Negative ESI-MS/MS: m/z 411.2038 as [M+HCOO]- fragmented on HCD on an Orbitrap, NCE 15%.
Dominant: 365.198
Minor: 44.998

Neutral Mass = 366.2056
Formula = C21H26N4O2
Fragments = 365.198 C21H25N4O2-
Smiles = O=C(CCCc1c[nH]c2ccccc12)NC1CC(Cn2ccnc2)CC1O
